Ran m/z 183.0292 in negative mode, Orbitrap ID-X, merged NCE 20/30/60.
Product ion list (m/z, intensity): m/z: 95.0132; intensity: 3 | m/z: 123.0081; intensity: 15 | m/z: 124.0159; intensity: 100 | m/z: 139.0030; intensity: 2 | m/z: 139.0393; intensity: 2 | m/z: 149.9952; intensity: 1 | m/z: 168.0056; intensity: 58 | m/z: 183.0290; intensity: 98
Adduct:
[M-H]-
Interpreted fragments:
168.0056 C7H4O5-, 124.0159 C6H4O3-, 123.0081 C6H3O3-, 95.0132 C5H3O2-
Write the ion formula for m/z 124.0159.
C6H4O3-
Candidate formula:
C8H8O5
Hydrogen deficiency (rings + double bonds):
5
Structure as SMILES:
c1(O)c(C(=O)O)ccc(OC)c1O
Substance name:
2,3-Dihydroxy-4-methoxybenzoic acid
